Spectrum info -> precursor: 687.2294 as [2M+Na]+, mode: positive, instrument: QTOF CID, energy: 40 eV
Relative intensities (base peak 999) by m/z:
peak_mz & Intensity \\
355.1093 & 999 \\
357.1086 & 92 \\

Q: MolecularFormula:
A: C17H20N2O3S
